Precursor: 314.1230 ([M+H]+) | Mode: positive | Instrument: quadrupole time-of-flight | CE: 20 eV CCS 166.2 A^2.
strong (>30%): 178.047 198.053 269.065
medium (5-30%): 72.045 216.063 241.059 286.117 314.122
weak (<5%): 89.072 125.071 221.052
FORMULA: C13H14F3N5O
SMILES: C(=O)(NCc1cn(-c2ccccc2C(F)(F)F)nn1)N(C)C
